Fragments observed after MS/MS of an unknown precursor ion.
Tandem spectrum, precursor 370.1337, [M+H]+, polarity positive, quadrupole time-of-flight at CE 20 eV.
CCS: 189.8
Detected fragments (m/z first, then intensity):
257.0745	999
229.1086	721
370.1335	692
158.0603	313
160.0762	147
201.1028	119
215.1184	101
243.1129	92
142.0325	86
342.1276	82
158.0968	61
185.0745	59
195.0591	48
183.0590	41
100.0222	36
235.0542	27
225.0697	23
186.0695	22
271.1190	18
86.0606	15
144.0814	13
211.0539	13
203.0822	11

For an [M+H]+ ion, the uncharged species has mass 370.1337 - 1.0073 = 369.1264 Da.
Taking C18H19N5O2S from the 94 candidates at 10 ppm (+1.3 ppm error, RDBE 12).
Fragment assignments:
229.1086 C12H13N4O+, loss of C6H7NOS
195.0591 C9H11N2OS+, loss of C9H9N3O
185.0745 C8H13N2OS+, loss of C10H7N3O
183.0590 C8H11N2OS+, loss of C10H9N3O
142.0325 C6H8NOS+, loss of C12H12N4O
100.0222 C4H6NS+, loss of C14H14N4O2
Bond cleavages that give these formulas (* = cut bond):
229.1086 *CCN(*)C(=O)c1cn(-c2ccc(C)cc2)nn1
185.0745 *N1CCOCC1c1nc(C)cs1
183.0590 *N1CCOCC1c1nc(C)cs1
142.0325 *OCC(*)c1nc(C)cs1
Candidate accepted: Cc1ccc(-n2cc(C(=O)N3CCOCC3c3nc(C)cs3)nn2)cc1, C18H19N5O2S.
